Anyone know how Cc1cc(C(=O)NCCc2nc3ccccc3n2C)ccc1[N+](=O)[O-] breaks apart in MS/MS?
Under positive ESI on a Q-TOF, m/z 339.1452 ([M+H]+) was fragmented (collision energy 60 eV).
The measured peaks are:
[
mz 92.051; ab 11
mz 119.062; ab 9
mz 131.062; ab 18
mz 144.069; ab 9
mz 159.092; ab 100
]
CCS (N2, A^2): 187.0
